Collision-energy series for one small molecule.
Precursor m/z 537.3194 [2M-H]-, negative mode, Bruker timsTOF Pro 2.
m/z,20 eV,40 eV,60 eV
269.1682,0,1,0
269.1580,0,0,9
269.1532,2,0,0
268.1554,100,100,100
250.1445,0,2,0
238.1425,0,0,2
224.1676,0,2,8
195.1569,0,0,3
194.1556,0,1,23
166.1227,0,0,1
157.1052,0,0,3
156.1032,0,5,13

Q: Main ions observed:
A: 268.1554 C14H22NO4-, 194.1556 C12H20NO-, 156.1032 C8H14NO2-
Q: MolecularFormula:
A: C14H23NO4
Q: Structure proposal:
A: C1COCC(C(=O)N2CCCC(CCC(=O)O)C2)C1
